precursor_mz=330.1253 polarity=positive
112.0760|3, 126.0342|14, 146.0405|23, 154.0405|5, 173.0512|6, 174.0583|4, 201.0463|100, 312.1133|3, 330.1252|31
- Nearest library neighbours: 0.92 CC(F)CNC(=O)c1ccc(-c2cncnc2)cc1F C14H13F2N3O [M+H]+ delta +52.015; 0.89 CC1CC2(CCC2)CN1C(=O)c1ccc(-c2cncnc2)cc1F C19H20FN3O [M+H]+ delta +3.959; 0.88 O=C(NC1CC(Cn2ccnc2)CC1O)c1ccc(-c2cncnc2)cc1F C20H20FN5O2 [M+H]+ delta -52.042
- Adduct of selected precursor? [M+H]+
- Assigned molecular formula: C17H16FN3O3
- Identify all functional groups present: carboxylic acid; amide; benzene ring; pyrrolidine; pyrimidine; aryl fluoride
- Substance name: rac-(3R,4R)-1-[2-fluoro-4-(pyrimidin-5-yl)benzoyl]-4-methylpyrrolidine-3-carboxylic acid
- Output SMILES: CC1CN(C(=O)c2ccc(-c3cncnc3)cc2F)CC1C(=O)O
- Which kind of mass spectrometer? Bruker timsTOF Pro 2
- CE: stepped 20/40/60 eV
- CCS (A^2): 180.1
